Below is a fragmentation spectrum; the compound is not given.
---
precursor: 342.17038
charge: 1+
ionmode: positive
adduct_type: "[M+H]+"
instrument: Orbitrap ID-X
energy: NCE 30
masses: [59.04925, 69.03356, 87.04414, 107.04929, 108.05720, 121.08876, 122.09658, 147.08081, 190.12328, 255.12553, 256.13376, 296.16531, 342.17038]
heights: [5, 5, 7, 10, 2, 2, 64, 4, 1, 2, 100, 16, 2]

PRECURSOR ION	C20H24NO4+
FORMULA	C20H23NO4
GROUPS	carboxylic acid; amide; benzene ring
SMILES	c1c(C)cc(C)cc1NC(=O)Cc1ccc(OC(C)(C)C(=O)O)cc1
NAME	Efaproxiral
